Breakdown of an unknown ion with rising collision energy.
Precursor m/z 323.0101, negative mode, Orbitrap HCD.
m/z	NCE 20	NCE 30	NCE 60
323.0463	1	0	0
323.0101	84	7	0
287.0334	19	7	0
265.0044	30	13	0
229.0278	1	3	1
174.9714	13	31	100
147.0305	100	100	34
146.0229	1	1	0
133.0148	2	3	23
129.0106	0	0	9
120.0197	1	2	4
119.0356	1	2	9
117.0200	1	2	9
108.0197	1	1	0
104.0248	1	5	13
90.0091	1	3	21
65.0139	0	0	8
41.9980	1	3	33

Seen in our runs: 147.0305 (C6H3N4O-) tops the low-energy scan, 174.9714 (C7H5Cl2O-) tops the high-energy scan.
- Note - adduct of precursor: [M-H]-
- Formula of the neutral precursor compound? C13H10Cl2N4O2
- Which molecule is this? N-(4-cyano-1H-pyrazol-5-yl)-2-(2,4-dichloro-6-methylphenoxy)acetamide
- Assigned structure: Cc1cc(Cl)cc(Cl)c1OCC(=O)Nc1[nH]ncc1C#N
